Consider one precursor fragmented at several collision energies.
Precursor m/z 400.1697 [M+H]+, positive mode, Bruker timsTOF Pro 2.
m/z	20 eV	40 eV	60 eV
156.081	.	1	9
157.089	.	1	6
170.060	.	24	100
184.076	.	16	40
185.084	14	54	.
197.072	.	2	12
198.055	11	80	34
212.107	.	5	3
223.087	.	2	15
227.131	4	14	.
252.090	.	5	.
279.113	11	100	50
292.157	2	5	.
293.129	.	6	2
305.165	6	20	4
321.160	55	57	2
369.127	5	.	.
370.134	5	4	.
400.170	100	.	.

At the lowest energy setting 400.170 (C21H26N3O3S+) is the base peak; at the highest, 170.060 (C11H8NO+) is.
{"fragments": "321.160 C20H21N2O2+; 305.165 C20H21N2O+; 279.113 C17H15N2O2+; 227.131 C15H17NO+; 223.087 C14H11N2O+; 198.055 C12H8NO2+; 197.072 C12H9N2O+; 185.084 C12H11NO+", "formula": "C21H25N3O3S", "smiles": "CN=S1(=O)CCCC2(CCCN2C(=O)c2cccc(Oc3ccccn3)c2)C1"}
